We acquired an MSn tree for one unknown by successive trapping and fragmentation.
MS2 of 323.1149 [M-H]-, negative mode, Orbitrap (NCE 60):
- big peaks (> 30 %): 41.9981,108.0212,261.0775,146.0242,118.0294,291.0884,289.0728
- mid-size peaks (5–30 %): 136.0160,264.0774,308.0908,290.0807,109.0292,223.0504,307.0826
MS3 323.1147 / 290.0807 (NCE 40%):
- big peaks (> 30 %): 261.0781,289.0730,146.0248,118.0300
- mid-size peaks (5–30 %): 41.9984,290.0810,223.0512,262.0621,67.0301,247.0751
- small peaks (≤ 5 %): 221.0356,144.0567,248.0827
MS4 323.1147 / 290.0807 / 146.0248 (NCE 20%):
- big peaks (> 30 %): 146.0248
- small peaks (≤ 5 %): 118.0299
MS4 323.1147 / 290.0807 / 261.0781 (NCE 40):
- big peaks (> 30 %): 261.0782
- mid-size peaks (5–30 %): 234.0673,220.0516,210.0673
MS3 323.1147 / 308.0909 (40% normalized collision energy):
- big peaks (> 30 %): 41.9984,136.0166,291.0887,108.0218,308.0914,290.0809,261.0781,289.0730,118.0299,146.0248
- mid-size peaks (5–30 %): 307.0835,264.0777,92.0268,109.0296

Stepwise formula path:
C17H15N4O3-, minus CH5O gives C16H10N4O2-, minus C8H6N3 gives C8H4NO2-
C17H15N4O3-, minus CH5O gives C16H10N4O2-, minus CHO gives C15H9N4O-
C17H15N4O3-, minus CH3 gives C16H12N4O3-
FORMULA	C17H16N4O3
SMILES	c1(C(=O)NCc2ccc(-n3ccnc3)nc2)cc(OC)ccc1O
